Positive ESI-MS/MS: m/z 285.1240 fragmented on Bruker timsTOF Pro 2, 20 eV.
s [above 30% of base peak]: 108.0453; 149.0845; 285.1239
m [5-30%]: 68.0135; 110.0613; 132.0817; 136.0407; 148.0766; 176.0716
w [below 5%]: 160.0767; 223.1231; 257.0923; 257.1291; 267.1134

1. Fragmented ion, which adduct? [M+H-NH3]+
2. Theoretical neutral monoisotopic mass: 301.1426
3. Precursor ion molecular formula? C16H17N2O3+
4. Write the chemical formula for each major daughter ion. 176.0716 C10H10NO2+; 149.0845 C9H11NO+; 148.0766 C9H10NO+; 108.0453 C6H6NO+; 68.0135 C3H2NO+
5. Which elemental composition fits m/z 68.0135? C3H2NO+
6. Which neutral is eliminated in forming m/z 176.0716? C6H7NO
7. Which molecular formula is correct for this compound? C16H19N3O3
8. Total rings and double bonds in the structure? 9
9. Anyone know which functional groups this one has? amide, phenol, primary amine, benzene ring
10. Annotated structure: CC(C)(N)c1cc(C(=O)N2CCCc3cccc(O)c32)on1
